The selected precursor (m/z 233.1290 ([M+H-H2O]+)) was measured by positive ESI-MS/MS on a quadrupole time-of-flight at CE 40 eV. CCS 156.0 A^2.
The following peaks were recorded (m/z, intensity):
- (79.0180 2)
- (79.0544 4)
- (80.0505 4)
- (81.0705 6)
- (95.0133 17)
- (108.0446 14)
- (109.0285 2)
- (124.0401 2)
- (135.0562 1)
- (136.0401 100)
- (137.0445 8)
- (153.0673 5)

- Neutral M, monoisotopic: 250.1317
- Deduce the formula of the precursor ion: C13H17N2O2+
- Which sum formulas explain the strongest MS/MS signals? 153.0673 C7H9N2O2+, 136.0401 C7H6NO2+, 108.0446 C6H6NO+, 95.0133 C5H3O2+, 81.0705 C6H9+, 80.0505 C5H6N+, 79.0544 C6H7+
- Which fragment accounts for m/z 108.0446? C6H6NO+
- If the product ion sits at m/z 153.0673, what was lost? C6H8
- Formula: C13H18N2O3
- What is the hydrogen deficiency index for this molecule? 6
- What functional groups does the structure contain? amide, alcohol, pyridine
- Candidate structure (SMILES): Cn1cc(C(=O)NCC2(O)CCCC2)ccc1=O
- Name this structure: N-[(1-hydroxycyclopentyl)methyl]-1-methyl-6-oxo-1,6-dihydropyridine-3-carboxamide
